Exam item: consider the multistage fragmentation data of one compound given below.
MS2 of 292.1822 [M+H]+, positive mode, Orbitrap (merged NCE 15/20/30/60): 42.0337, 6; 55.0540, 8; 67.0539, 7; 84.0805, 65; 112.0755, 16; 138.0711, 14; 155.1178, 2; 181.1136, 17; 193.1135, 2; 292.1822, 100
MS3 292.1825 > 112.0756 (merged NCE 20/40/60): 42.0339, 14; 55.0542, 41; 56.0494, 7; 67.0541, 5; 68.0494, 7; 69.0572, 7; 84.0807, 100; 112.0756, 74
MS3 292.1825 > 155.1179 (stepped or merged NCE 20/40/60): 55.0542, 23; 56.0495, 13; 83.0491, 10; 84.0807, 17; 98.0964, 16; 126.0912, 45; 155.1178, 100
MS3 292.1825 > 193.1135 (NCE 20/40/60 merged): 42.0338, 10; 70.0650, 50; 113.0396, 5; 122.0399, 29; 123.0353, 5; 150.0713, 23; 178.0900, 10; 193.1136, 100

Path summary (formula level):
C16H23FN3O+ -(C10H13FN2)-> C6H10NO+
C16H23FN3O+ -(C8H8FN)-> C8H15N2O+
C16H23FN3O+ -(C5H9NO)-> C11H14FN2+
Which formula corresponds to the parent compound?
C16H22FN3O
Proposed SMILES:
CC1(C(=O)N2CCN(c3ccccc3F)CC2)CCNC1
